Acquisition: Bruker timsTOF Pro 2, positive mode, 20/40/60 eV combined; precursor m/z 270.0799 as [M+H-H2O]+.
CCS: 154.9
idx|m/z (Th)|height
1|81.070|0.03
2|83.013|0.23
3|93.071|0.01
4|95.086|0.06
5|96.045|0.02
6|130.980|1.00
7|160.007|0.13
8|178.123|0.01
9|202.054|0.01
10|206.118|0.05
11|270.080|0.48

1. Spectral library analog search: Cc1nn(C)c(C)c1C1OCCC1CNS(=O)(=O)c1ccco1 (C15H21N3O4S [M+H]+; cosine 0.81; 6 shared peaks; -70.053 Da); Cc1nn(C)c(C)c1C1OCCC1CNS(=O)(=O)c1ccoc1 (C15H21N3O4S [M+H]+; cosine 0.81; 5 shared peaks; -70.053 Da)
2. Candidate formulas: C10H11F2N5O3 (+0.7 ppm), C12H17NO5S (+1.5 ppm), C10H14ClF4N3 (+6.8 ppm), C10H14FN5O2S (-7.1 ppm); 35 CHNOPSFCl formulas within 10 ppm
3. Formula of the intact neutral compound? C12H17NO5S
4. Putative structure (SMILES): O=C(O)C1CCCCC1CNS(=O)(=O)c1ccco1
